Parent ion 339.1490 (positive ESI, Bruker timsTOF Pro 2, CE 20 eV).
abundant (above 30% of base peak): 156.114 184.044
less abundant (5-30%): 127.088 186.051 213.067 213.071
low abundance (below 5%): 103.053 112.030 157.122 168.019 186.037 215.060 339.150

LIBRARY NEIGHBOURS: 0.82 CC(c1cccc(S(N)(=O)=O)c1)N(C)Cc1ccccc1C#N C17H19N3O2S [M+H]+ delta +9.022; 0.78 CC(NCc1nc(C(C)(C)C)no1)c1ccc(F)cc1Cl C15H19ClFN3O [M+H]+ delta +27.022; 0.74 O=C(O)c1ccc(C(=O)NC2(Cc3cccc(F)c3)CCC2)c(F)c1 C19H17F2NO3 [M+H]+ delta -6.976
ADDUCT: [M+H]+
CANDIDATE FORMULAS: C15H22N4O3S (+1.4 ppm), C13H24F2N4S2 (+2.0 ppm), C12H20F6N2O2 (-3.5 ppm), C12H26N4O3S2 (-8.6 ppm); 53 CHNOPSFCl formulas within 10 ppm
FORMULA: C15H22N4O3S
FRAGMENTS: 213.071 C9H13N2O2S+, 184.044 C8H10NO2S+, 156.114 C7H14N3O+, 127.088 C6H11N2O+, 103.053 C8H7+
RDBE: 7
SMILES: CC(NCc1nc(C(C)(C)C)no1)c1cccc(S(N)(=O)=O)c1
